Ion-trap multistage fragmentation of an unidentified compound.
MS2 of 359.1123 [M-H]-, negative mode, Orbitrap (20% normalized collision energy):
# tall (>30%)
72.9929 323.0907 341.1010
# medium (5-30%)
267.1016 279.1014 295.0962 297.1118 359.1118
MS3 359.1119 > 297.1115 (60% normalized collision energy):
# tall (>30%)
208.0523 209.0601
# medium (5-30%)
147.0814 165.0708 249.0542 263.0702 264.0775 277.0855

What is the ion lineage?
C19H19O7- -(CH2O3)-> C18H17O4-
State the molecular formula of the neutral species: C19H20O7. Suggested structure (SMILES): C1C(=O)C2C(O)(CC1C)CC(O)C13OC21C(=O)c1cccc(O)c1C3O.
